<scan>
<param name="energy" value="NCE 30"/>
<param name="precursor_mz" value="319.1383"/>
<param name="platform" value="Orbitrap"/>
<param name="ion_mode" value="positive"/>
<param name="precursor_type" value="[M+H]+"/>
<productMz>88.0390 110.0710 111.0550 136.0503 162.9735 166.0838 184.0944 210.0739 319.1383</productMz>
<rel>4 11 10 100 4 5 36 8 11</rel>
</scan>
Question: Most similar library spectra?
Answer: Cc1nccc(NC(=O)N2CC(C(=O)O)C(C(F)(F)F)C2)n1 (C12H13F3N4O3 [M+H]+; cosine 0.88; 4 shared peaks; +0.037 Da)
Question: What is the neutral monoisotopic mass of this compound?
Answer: 318.1304
Question: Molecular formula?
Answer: C13H17F3N4O2
Question: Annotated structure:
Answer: N(C(=O)N1CCCC(O)(C(F)(F)F)CC1)c1ccnc(C)n1
